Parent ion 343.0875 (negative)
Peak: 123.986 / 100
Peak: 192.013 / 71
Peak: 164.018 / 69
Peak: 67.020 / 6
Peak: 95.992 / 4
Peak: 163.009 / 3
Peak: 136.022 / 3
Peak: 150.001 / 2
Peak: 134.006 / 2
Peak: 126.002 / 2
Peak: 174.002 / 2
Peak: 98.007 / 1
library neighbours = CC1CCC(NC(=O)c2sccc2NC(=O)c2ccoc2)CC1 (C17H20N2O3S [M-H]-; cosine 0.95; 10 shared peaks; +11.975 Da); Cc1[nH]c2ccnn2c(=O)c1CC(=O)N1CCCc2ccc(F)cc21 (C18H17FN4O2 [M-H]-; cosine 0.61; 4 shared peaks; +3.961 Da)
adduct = [M-H]-
candidate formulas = C16H16N4O3S (+1.4 ppm), C13H17FN4O4S (-2.0 ppm), C14H23Cl2FO4 (-2.8 ppm), C8H15ClF2N8O3 (+7.0 ppm); 94 CHNOPSFCl formulas within 10 ppm
formula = C16H16N4O3S
name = N-(2-{[3-(1H-imidazol-1-yl)propyl]carbamoyl}thiophen-3-yl)furan-3-carboxamide
smiles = O=C(Nc1ccsc1C(=O)NCCCn1ccnc1)c1ccoc1
instrument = Bruker timsTOF Pro 2
collision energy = 40 eV
ccs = 180.3
